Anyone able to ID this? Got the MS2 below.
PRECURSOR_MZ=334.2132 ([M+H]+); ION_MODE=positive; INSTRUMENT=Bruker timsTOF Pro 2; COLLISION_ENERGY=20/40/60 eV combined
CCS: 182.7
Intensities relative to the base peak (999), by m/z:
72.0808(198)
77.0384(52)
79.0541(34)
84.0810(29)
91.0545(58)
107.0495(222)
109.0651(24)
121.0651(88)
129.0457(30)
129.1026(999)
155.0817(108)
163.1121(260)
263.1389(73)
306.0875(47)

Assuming [M+H]+, what neutral mass results? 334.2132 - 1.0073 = 333.2059 Da.
How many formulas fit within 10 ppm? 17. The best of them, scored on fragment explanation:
C11H27N9OS 0.0 ppm, 97%
C18H27N3O3 +2.0 ppm, 98%
C11H24FN9O2 +6.7 ppm, 98%
Fragment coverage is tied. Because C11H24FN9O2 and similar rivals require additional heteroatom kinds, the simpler C18H27N3O3 is chosen (+2.0 ppm; RDBE 7).
MS2 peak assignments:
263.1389 C14H19N2O3+, loss of pyrrolidine (C4H9N)
163.1121 C11H15O+, loss of C7H13N3O2
155.0817 C7H11N2O2+, loss of C11H17NO
129.1026 C6H13N2O+, loss of C12H15NO2
121.0651 C8H9O+, loss of C10H19N3O2
107.0495 C7H7O+, loss of C11H21N3O2
91.0545 C7H7+, loss of C11H21N3O3; benzyl/tropylium
77.0384 C6H5+, loss of C12H23N3O3; phenyl
72.0808 C4H10N+, loss of C14H18N2O3
Likely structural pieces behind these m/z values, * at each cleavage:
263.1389 *C(=O)CNC(=O)NCc1ccccc1OCC(C)C
163.1121 *Cc1ccccc1OCC(C)C
155.0817 *C(=O)NCC(=O)N1CCCC1
129.1026 *NCC(=O)N1CCCC1
Note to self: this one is CC(C)COc1ccccc1CNC(=O)NCC(=O)N1CCCC1, C18H27N3O3.
